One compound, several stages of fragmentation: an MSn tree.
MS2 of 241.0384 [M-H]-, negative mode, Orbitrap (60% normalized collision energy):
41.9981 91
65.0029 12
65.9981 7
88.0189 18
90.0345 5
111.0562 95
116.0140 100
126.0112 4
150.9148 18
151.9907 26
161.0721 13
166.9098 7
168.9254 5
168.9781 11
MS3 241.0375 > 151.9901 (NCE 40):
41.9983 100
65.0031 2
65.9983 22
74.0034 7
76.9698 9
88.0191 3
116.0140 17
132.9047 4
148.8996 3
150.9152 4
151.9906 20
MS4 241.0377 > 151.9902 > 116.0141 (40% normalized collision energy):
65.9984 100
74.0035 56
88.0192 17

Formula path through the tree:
C10H10ClN2O3- -(C3H7NO2)-> C7H3ClNO- -(ClH)-> C7H2NO-
Which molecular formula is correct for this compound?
C10H11ClN2O3
Structure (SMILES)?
CN(C)C(=O)Nc1ccc(C(=O)O)c(Cl)c1
